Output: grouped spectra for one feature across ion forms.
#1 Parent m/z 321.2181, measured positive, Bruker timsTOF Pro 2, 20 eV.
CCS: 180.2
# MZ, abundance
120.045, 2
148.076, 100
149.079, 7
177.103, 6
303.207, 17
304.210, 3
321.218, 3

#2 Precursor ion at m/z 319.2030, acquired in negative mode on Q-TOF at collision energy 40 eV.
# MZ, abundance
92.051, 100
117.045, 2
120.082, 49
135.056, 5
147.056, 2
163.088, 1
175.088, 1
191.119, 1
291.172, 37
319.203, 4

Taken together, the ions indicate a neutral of 320.2108 from 321.2181 as [M+H]+; 320.2103 from 319.2030 as [M-H]-.
formula	C18H28N2O3
fragments	from the [M+H]+ precursor, 303.207 C18H27N2O2+; 177.103 C10H13N2O+; 148.076 C9H10NO+
smiles	CC(C)(CNC(=O)c1cc[nH]c1C1CCC1)C1(O)CCOCC1
name	2-cyclobutyl-N-[2-(4-hydroxyoxan-4-yl)-2-methylpropyl]-1H-pyrrole-3-carboxamide
